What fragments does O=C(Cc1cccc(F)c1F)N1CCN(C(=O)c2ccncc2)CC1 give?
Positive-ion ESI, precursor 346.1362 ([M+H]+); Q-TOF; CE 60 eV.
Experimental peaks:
strong (>30%): 79.042 127.036 80.050 121.077 94.066
medium (5-30%): 149.072 78.034 106.029 93.058 96.045 124.041 153.052 123.056 101.020 106.066 85.077
weak (<5%): 119.061 133.046 122.061 135.056
